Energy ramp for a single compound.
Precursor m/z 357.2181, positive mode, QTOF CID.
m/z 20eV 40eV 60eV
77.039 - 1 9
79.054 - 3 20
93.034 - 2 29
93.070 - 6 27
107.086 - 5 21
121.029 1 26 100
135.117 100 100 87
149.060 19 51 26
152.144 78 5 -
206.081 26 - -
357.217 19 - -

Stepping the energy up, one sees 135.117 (C10H15+) lose its lead to 121.029 (C7H5O2+).
Adduct:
[M+H]+
Fragment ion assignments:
206.081 C11H12NO3+, 152.144 C10H18N+, 149.060 C9H9O2+, 135.117 C10H15+, 121.029 C7H5O2+, 107.086 C8H11+, 93.070 C7H9+, 93.034 C6H5O+
Formula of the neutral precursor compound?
C21H28N2O3
SMILES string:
CCOc1ccc(C(=O)NCC(=O)NC23CC4CC(CC(C4)C2)C3)cc1
